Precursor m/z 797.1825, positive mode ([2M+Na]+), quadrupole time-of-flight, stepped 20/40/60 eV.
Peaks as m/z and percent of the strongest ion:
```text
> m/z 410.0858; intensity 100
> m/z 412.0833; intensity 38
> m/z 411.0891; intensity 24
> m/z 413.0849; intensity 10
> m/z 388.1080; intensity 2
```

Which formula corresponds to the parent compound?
C17H17ClF3N3O2
